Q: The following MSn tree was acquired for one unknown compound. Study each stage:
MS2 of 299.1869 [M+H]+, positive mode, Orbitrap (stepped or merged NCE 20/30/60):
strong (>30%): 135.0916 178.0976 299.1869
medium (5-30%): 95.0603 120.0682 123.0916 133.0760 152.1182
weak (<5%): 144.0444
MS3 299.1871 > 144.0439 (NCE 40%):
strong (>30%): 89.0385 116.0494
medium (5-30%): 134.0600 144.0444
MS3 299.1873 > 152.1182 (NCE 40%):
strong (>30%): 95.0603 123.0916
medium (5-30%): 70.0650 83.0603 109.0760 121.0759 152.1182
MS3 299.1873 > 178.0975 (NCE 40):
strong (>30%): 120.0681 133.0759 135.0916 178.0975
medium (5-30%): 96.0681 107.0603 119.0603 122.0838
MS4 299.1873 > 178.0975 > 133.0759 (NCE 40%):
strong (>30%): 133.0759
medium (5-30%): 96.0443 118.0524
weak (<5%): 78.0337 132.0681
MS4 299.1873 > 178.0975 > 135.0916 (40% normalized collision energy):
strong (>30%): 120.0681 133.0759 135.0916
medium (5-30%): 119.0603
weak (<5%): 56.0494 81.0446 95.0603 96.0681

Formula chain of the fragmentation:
C17H23N4O+ -(C8H17N3)-> C9H6NO+
C17H23N4O+ -(C9H9NO)-> C8H14N3+
C17H23N4O+ -(C8H11N)-> C9H12N3O+ -(CH3NO)-> C8H9N2+
C17H23N4O+ -(C8H11N)-> C9H12N3O+ -(CHNO)-> C8H11N2+
FORMULA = C17H22N4O
SMILES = Cn1ccnc1C1CCN(C(=O)NCCc2ccccc2)C1
